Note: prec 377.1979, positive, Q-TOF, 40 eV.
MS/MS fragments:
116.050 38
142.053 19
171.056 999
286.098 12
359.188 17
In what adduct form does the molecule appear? [M+H]+. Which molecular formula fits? C22H24N4O2. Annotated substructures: amide; benzene ring; pyrazole. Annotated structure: C(=O)(Cc1ccc(NC(=O)c2ccn(-c3ccccc3)n2)cc1)N(CC)CC. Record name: N-{4-[(diethylcarbamoyl)methyl]phenyl}-1-phenyl-1H-pyrazole-3-carboxamide.
